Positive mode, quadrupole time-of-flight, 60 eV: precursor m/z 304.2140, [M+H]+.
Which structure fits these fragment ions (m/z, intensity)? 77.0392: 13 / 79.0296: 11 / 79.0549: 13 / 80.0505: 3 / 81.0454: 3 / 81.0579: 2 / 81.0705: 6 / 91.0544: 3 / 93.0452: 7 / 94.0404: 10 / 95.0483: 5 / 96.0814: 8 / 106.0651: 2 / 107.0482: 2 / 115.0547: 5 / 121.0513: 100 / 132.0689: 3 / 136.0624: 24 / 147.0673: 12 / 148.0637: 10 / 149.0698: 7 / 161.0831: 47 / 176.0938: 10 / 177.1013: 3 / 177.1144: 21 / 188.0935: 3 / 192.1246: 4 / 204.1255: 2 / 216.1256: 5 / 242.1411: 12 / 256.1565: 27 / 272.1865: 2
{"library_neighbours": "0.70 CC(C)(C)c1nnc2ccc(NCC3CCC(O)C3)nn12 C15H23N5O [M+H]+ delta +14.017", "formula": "C16H25N5O", "fragments": "256.1565 C14H18N5+; 161.0831 C8H9N4+; 121.0513 C5H5N4+", "smiles": "COC1(CNc2ccc3nnc(C(C)(C)C)n3n2)CCCC1"}
